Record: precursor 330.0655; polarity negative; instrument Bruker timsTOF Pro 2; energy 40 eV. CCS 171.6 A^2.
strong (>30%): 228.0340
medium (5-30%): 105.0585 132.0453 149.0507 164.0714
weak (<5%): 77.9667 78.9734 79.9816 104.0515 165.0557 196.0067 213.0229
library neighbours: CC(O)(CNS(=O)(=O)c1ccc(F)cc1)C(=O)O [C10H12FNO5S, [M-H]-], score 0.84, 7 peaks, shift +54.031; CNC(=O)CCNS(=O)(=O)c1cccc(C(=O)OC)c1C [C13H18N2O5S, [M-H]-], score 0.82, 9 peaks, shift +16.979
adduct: [M-H]-
candidate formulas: C13H17NO7S (+0.6 ppm), C9H16F3N5OS2 (-6.2 ppm), C11H12ClF2N7O (-9.7 ppm); 75 CHNOPSFCl formulas within 10 ppm
formula: C13H17NO7S
smiles: c1ccc(C(=O)OC)c(C)c1S(=O)(=O)NCC(C)(O)C(=O)O
